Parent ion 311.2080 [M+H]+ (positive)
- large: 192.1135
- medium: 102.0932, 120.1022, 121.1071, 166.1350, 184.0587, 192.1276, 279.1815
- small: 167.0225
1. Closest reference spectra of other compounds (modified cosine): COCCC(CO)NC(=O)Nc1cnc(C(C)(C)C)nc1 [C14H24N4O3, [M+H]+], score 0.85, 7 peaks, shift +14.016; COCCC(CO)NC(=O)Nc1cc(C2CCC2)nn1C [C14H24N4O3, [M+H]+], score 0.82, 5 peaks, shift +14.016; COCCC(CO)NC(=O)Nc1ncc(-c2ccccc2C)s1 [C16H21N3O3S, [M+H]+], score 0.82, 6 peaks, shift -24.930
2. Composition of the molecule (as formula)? C15H26N4O3
3. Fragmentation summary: 279.1815 C14H23N4O2+, 192.1276 C11H16N2O+, 192.1135 C10H14N3O+, 166.1350 C9H16N3+, 120.1022 C5H14NO2+, 102.0932 C5H12NO+
4. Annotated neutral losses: CH4O (methanol) to 279.1815
5. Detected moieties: alcohol, methoxy, urea, pyrazole
6. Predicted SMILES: COCCC(CO)NC(=O)NC1CCCCC1n1cccn1
7. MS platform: Bruker timsTOF Pro 2
8. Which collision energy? 20 eV
9. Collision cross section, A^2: 171.8
